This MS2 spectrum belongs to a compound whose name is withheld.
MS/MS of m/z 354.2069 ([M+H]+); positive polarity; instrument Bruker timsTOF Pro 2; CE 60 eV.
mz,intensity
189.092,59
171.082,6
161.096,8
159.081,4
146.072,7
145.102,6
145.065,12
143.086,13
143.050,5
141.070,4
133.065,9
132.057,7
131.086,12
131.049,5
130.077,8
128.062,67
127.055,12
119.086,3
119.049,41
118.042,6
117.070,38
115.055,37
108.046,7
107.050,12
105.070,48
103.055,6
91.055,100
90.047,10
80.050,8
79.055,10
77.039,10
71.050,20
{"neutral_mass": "353.1991", "precursor_ion": "C22H28NO3+", "diagnostic_ions": "91.055 = benzyl/tropylium", "formula": "C22H27NO3", "groups": "amide, phenol, benzene ring", "name": "N-(5-tert-butyl-2-hydroxyphenyl)-3-(oxan-3-yl)benzamide", "smiles": "c1ccc(C2CCCOC2)cc1C(=O)Nc1cc(C(C)(C)C)ccc1O"}
